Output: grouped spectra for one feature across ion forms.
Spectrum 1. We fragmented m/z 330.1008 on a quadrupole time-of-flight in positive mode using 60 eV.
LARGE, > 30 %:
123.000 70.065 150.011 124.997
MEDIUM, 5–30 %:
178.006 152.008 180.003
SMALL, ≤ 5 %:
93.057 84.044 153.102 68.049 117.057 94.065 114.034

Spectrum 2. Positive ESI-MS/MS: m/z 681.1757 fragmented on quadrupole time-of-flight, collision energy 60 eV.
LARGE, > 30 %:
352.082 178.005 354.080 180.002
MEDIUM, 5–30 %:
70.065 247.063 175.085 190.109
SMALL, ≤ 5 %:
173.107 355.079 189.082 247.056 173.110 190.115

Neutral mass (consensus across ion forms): 329.0935 from 330.1008 as [M+H]+; 329.0932 from 681.1757 as [2M+Na]+
{"formula": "C17H16ClN3O2", "fragments": "from the [2M+Na]+ precursor, 352.082 C17H16ClN3NaO2+, 178.005 C9H5ClNO+, 175.085 C8H12N2NaO+, 173.107 C11H13N2+, 70.065 C4H8N+", "name": "5-chloro-2-[2-(5-methyl-1,2-oxazol-3-yl)pyrrolidine-1-carbonyl]-1H-indole", "smiles": "O=C(c1cc2cc(Cl)ccc2[nH]1)N1CCCC1c1cc(C)on1"}
